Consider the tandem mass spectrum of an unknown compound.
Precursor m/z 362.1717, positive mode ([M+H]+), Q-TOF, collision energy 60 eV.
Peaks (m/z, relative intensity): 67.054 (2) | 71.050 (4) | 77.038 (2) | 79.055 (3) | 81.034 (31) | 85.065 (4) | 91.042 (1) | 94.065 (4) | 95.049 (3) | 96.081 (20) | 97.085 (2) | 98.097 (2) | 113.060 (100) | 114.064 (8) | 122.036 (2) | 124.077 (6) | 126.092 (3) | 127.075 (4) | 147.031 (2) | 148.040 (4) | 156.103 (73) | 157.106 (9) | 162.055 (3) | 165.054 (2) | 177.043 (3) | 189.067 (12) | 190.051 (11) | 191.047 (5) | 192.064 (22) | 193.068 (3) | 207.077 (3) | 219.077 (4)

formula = C18H23N3O5
groups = ester; methoxy; tertiary amine; benzene ring; piperidine; pyrimidine
smiles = COC(=O)C1CCN(Cc2nc3cc(OC)c(OC)cc3c(=O)[nH]2)CC1
name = methyl 1-[(6,7-dimethoxy-4-oxo-3,4-dihydroquinazolin-2-yl)methyl]piperidine-4-carboxylate
